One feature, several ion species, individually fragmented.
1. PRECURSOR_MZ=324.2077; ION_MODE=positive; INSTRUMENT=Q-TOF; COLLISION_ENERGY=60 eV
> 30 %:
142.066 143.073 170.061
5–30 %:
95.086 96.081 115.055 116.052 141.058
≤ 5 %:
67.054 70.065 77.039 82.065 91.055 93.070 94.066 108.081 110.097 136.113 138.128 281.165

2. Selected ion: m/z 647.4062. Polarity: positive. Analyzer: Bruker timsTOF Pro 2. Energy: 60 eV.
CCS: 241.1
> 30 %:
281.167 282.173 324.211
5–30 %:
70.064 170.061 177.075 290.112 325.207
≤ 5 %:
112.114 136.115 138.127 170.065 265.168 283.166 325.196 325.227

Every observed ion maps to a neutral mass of 323.2004 from 324.2077 as [M+H]+, 323.1995 from 647.4062 as [2M+H]+.
Formula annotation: C20H25N3O. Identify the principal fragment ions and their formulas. from the [M+H]+ precursor, 170.061 C11H8NO+; 143.073 C10H9N+; 142.066 C10H8N+; 141.058 C10H7N+; 95.086 C7H11+. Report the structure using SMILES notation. CN1CCC2(CCCN2C(=O)Cc2cccc3ncccc23)CC1.
